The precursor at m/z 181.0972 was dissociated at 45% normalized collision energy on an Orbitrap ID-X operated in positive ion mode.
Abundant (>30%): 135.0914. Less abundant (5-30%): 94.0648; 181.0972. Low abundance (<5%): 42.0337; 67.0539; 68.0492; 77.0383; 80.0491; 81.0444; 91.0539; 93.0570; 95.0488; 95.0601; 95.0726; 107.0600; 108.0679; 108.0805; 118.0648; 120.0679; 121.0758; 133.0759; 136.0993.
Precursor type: [M+H]+. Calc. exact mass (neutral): 180.0899. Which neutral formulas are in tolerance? C9H12N2O2 (+0.3 ppm). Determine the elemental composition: C9H12N2O2. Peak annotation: 135.0914 C8H11N2+, 108.0805 C7H10N+, 108.0679 C6H8N2+, 95.0601 C5H7N2+, 94.0648 C6H8N+. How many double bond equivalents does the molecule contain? 5. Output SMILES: Cn1cc2c(n1)CCCC2C(=O)O.
